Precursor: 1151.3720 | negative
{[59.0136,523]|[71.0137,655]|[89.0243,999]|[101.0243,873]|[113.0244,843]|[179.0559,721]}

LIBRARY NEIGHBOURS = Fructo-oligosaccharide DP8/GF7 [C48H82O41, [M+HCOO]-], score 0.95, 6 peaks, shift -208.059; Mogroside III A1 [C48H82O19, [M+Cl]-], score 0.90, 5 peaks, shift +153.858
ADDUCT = [M-H]-
FORMULA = C42H72O36
FRAGMENTS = 113.0244 C5H5O3-, 101.0243 C4H5O3-, 89.0243 C3H5O3-
CLASS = Organic oxygen compounds / Organooxygen compounds
SMILES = OCC1OC(OC2(COC3(COC4(COC5(COC6(COC7(CO)OC(CO)C(O)C7O)OC(CO)C(O)C6O)OC(CO)C(O)C5O)OC(CO)C(O)C4O)OC(CO)C(O)C3O)OC(CO)C(O)C2O)C(O)C(O)C1O
NAME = 1-Kestoheptaose
INSTRUMENT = Orbitrap ID-X
COLLISION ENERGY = NCE 45
